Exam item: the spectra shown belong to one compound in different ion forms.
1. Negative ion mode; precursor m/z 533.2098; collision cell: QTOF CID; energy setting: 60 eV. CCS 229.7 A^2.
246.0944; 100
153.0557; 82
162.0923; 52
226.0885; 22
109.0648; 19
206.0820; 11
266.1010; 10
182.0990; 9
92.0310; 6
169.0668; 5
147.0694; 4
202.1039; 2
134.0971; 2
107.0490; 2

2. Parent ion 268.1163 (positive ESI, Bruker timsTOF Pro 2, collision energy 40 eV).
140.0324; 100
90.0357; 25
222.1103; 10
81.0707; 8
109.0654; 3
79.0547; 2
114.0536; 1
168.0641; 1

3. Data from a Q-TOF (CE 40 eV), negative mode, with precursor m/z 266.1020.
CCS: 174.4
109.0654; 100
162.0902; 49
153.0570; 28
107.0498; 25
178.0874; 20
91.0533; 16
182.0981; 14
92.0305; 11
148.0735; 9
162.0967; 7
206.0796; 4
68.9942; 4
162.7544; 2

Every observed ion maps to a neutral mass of 267.1085 from 533.2098 as [2M-H]-, 267.1090 from 268.1163 as [M+H]+, 267.1093 from 266.1020 as [M-H]-.
- Chemical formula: C11H16F3NO3
- Interpreted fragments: from the [M+H]+ precursor, 222.1103 C10H15F3NO+; 140.0324 C4H5F3NO+; 81.0707 C6H9+
- Structure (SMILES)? CN(CC(F)(F)F)C(=O)C1CCCC(C(=O)O)C1
- Name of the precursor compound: 3-[methyl(2,2,2-trifluoroethyl)carbamoyl]cyclohexane-1-carboxylic acid
